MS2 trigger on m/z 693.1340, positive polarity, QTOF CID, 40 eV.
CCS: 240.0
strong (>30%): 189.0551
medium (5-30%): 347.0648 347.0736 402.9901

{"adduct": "[2M+H]+", "formula": "C16H14N2O5S", "fragments": "189.0551 C11H9O3+", "smiles": "COc1cccc2c1OCC(C(=O)NCc1nc(C(=O)O)cs1)=C2"}
